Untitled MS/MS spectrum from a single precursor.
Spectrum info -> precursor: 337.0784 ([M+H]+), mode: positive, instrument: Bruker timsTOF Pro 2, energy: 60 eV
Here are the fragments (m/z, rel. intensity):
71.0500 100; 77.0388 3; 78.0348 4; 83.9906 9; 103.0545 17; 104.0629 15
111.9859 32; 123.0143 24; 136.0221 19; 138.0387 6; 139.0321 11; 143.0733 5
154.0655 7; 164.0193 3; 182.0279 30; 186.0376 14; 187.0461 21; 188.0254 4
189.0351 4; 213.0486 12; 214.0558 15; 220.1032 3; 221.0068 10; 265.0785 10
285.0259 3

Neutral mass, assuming [M+H]+: 337.0784 - 1.0073 = 336.0711 Da.
formula_candidates=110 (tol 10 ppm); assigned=C16H17ClN2O2S; error=+3.6 ppm; rdbe=9
Breaking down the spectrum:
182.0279 C8H8NO2S+, loss of C8H10ClN
136.0221 C7H6NS+, loss of C9H12ClNO2
123.0143 C6H5NS+, loss of C10H13ClNO2
111.9859 C4H2NOS+, loss of C12H16ClNO
71.0500 C4H7O+, loss of C12H11ClN2OS
Spectrum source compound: Cc1cc(Cl)cc(C)c1NC(=O)c1csc(C2CCCO2)n1, C16H17ClN2O2S.
